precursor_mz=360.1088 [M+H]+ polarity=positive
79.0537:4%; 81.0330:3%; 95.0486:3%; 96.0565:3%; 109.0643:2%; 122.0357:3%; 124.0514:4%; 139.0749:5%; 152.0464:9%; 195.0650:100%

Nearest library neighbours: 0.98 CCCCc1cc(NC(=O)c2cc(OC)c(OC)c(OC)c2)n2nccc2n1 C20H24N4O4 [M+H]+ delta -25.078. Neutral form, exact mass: 359.1005. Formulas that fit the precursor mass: C10H19ClFN5O6 (+2.0 ppm), C18H17NO7 (+2.8 ppm), C14H21F4NOS2 (+4.1 ppm), C12H24ClFN3O2PS (+4.4 ppm); 43 CHNOPSFCl formulas within 5 ppm. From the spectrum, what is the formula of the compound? C18H17NO7. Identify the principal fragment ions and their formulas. 195.0650 C10H11O4+; 152.0464 C8H8O3+; 139.0749 C8H11O2+. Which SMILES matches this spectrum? COc1cc(C(=O)OCc2cc(-c3ccco3)on2)cc(OC)c1OC. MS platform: Orbitrap ID-X. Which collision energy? stepped or merged NCE 15/20/60.
